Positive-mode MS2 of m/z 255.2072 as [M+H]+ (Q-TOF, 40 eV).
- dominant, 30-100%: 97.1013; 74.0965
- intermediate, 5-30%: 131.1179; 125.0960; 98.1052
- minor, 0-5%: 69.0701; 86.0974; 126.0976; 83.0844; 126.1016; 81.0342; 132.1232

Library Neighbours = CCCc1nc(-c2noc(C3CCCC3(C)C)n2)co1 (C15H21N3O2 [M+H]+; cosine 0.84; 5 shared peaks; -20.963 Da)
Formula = C14H26N2O2
Rdbe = 3
Name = 2-(2-cyclohexylacetamido)-N-(2-methylpropyl)acetamide
Smiles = C1CCCC(CC(=O)NCC(=O)NCC(C)C)C1
